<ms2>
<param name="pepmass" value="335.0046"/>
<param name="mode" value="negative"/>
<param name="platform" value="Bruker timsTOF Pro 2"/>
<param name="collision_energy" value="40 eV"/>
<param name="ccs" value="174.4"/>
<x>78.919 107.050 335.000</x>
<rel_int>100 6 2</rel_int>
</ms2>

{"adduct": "[M-H]-", "neutral_mass": "336.0110", "formula": "C14H13BrN2O3", "groups": "amide, pyridine, furan, aryl bromide", "smiles": "Cn1cc(NC(=O)C2CC2c2ccco2)cc(Br)c1=O"}
